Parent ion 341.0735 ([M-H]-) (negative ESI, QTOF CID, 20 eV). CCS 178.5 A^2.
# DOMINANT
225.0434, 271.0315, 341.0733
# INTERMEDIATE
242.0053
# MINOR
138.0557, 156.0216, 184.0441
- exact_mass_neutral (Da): 342.0805
- Report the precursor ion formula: C15H18ClN2O3S-
- Determine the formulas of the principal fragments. 271.0315 C11H12ClN2O2S-; 242.0053 C10H9ClNO2S-; 225.0434 C10H10ClN2O2-
- Chemical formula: C15H19ClN2O3S
- Degrees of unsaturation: 7
- Deduced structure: c1cc(Cl)c(NC(=O)C2CSCN2C(=O)CCC)cc1OC
